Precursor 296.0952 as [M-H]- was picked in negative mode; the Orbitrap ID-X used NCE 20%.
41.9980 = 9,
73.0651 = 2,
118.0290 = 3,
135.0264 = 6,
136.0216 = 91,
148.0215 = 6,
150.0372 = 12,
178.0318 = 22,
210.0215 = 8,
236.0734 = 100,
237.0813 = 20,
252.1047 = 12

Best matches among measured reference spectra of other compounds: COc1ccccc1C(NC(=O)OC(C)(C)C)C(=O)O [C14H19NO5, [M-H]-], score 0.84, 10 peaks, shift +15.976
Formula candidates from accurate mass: C11H17F2NO6 (+0.3 ppm), C14H19NO4S (-3.4 ppm), C11H21Cl2N3O2 (+4.7 ppm), C12H18F3NO2S (+4.9 ppm); 16 CHNOPSFCl formulas within 5 ppm
MolecularFormula: C14H19NO4S
Key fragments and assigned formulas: 252.1047 C13H18NO2S-, 237.0813 C12H15NO2S-, 236.0734 C12H14NO2S-, 210.0215 C9H8NO3S-, 178.0318 C9H8NOS-, 150.0372 C8H8NS-, 136.0216 C7H6NS-, 41.9980 CNO-
Structure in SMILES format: CSc1ccc(C(NC(=O)OC(C)(C)C)C(=O)O)cc1
